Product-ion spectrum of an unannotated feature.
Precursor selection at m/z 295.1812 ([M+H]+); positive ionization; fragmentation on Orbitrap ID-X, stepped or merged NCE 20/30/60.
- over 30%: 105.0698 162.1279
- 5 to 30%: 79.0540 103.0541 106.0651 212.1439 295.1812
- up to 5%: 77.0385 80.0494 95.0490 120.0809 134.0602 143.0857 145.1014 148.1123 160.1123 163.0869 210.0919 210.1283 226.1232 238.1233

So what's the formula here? C19H22N2O
State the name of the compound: N,3-dicyclopropyl-N-[(2-methylphenyl)methyl]-1H-pyrrole-2-carboxamide
Putative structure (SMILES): Cc1ccccc1CN(C(=O)c1[nH]ccc1C1CC1)C1CC1
